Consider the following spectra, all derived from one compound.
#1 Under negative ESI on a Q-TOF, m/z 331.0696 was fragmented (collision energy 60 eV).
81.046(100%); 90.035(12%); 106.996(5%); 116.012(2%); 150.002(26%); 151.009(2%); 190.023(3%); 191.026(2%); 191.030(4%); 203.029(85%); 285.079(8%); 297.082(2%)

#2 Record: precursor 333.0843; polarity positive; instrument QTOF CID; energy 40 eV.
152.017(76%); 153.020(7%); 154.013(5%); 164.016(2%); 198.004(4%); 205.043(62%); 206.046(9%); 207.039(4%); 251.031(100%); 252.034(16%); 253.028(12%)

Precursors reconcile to 332.0769 from 331.0696 as [M-H]-, 332.0770 from 333.0843 as [M+H]+.
1. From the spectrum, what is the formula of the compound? C15H16N4OS2
2. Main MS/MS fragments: from the [M-H]- precursor, 285.079 C14H13N4OS-; 203.029 C10H7N2OS-; 90.035 C6H4N-; 81.046 C4H5N2-
3. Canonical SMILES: c1c(C)cnn1CCc1nc2sc3c(c2c(=O)[nH]1)CCSC3
